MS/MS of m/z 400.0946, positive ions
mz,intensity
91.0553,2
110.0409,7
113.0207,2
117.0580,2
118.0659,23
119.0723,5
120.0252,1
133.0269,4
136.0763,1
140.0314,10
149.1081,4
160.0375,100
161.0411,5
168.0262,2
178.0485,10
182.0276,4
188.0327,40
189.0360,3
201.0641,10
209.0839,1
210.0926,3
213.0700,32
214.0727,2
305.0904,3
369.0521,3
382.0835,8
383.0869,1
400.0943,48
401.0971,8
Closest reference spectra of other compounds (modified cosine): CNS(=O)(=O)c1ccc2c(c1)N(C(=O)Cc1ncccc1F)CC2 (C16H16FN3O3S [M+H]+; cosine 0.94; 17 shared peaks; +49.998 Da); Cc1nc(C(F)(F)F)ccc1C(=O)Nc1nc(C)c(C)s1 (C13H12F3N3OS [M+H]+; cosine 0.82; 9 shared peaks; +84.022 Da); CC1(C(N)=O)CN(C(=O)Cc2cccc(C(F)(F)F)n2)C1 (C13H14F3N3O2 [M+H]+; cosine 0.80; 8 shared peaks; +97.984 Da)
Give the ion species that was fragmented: [M+H]+
Monoisotopic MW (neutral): 399.0864
Which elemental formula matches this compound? C17H16F3N3O3S
What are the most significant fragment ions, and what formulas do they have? 382.0835 C17H15F3N3O2S+; 369.0521 C16H12F3N2O3S+; 305.0904 C16H12F3N2O+; 201.0641 C9H8F3N2+; 188.0327 C8H5F3NO+; 160.0375 C7H5F3N+
Which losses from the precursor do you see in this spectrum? H2O (water) to 382.0835, CH5N (methylamine) to 369.0521
Best-matching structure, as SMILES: CNS(=O)(=O)c1ccc2c(c1)N(C(=O)Cc1cccc(C(F)(F)F)n1)CC2
Instrument: Bruker timsTOF Pro 2
Energy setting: 20/40/60 eV combined
Collision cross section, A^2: 191.0
